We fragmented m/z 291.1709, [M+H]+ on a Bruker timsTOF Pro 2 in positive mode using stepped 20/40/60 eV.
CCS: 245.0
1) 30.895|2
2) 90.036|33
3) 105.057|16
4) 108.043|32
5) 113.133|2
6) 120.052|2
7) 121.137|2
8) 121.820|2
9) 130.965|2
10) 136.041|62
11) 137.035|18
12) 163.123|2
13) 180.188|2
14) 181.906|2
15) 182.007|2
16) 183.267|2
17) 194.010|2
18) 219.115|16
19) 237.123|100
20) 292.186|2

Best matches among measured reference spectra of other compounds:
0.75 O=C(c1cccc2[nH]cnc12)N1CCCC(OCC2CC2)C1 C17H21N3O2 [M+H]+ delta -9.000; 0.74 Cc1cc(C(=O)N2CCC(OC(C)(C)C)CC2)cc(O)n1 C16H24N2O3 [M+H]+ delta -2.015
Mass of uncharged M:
290.1630
Determine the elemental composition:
C16H22N2O3
Assign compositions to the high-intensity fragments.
237.123 C12H17N2O3+, 219.115 C12H15N2O2+, 137.035 C6H5N2O2+, 136.041 C7H6NO2+, 108.043 C6H6NO+, 105.057 C7H7N+, 90.036 C6H4N+
SMILES:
Cc1cc(C(=O)N2CCCC(OCC3CC3)C2)cc(O)n1
Name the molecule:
4-[3-(cyclopropylmethoxy)piperidine-1-carbonyl]-6-methylpyridin-2-ol
